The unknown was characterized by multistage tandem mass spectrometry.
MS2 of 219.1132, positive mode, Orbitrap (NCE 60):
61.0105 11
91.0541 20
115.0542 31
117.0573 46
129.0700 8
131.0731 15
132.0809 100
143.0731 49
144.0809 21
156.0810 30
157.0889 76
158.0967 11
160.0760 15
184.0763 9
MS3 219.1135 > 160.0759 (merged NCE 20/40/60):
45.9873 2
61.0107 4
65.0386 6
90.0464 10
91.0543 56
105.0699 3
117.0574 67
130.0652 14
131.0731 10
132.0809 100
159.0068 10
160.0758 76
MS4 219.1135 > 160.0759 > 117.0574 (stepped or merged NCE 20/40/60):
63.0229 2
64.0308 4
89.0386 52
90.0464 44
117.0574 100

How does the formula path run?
C12H15N2O2+ -(C2H5NO)-> C10H10NO+ -(C2H3O)-> C8H7N+
{"adduct": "[M+H]+", "formula": "C12H14N2O2", "class": "Organoheterocyclic compounds > Indoles and derivatives > Indolyl carboxylic acids and derivatives", "np_class": "Amino acids and Peptides > Small peptides", "smiles": "Cn1cc(CC(N)C(=O)O)c2ccccc21", "name": "1-Methyl-L-tryptophan"}
